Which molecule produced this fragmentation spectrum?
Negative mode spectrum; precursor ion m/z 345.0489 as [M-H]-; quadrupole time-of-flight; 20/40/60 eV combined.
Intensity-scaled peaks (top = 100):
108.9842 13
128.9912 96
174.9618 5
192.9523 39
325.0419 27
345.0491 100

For [M-H]- the neutral molecule weighs 345.0489 + 1.0073 = 346.0562.
How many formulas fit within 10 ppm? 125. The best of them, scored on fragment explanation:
C9H13F3N4O5S +0.9 ppm, 100%
C14H16ClFN2O3S +2.2 ppm, 100%
C12H15FN4O3S2 -2.3 ppm, 100%
C13H16FN2O4PS +2.7 ppm, 100%
Both C14H16ClFN2O3S and C9H13F3N4O5S annotate the same product ions, yet the formula is C14H16ClFN2O3S (+2.2 ppm, RDBE 7).
Interpretation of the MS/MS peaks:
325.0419 C14H14ClN2O3S-, loss of hydrogen fluoride (FH)
128.9912 C6H3ClF-, loss of C8H12N2O3S
108.9842 C6H2Cl-, loss of C8H13FN2O3S
Here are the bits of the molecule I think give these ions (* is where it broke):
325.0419 *c1cc(Cl)ccc1S(=O)(=O)NCC(c1ccco1)N(C)C
128.9912 *c1ccc(Cl)cc1F
108.9842 *c1ccc(Cl)cc1*
What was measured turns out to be CN(C)C(CNS(=O)(=O)c1ccc(Cl)cc1F)c1ccco1, i.e. C14H16ClFN2O3S.
Record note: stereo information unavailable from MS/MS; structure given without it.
